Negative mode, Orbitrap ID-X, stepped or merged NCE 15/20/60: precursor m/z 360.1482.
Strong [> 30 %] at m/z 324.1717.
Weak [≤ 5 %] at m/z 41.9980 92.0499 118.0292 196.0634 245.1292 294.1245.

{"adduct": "[M+Cl]-", "formula": "C19H23N3O2", "fragments": "324.1717 C19H22N3O2-, 92.0499 C6H6N-, 41.9980 CNO-", "smiles": "CCCN(CCC)C(=O)c1ccc(NC(=O)c2ccncc2)cc1"}
